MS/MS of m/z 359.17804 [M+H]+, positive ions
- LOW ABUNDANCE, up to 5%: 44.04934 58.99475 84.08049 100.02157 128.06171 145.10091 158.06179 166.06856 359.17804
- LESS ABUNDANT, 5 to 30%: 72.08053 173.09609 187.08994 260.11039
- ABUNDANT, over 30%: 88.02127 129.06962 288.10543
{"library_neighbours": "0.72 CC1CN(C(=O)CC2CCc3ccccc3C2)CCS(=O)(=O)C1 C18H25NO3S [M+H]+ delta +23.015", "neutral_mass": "358.1715", "formula": "C20H26N2O2S", "fragments": "288.10543 C16H18NO2S+; 260.11039 C15H18NOS+; 187.08994 C8H15N2OS+; 173.09609 C12H13O+; 129.06962 C10H9+; 88.02127 C3H6NS+; 84.08049 C5H10N+; 72.08053 C4H10N+", "groups": "amide, thioether, benzene ring, pyrrolidine", "smiles": "O=C(C1CSCN1C(=O)CC1CCc2ccccc2C1)N1CCCC1", "instrument": "Orbitrap ID-X", "collision_energy": "merged NCE 15/20/60"}
